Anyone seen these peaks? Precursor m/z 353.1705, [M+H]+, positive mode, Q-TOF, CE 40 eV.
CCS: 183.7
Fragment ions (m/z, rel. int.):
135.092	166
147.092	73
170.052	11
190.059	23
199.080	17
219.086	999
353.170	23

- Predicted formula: C16H19F3N6
- Which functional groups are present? aniline nitrogen; imidazole; pyrimidine; trifluoromethyl
- What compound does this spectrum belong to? 2-{1-cyclopropyl-1H,4H,5H,6H,7H-imidazo[4,5-c]pyridin-5-yl}-N,N-dimethyl-6-(trifluoromethyl)pyrimidin-4-amine
- Canonical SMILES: CN(C)c1cc(C(F)(F)F)nc(N2CCc3c(ncn3C3CC3)C2)n1
